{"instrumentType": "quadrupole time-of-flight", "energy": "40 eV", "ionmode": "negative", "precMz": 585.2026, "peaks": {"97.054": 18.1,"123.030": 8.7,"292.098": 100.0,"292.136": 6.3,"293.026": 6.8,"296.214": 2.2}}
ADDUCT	[2M-H]-
FORMULA	C13H16ClN5O
FRAGMENTS	123.030 C4H3N4O-
RDBE	8
GROUPS	amide, tertiary amine, benzene ring, aryl chloride
SMILES	[nH]1cnnc1CNC(=O)C(c1ccc(Cl)cc1)N(C)C
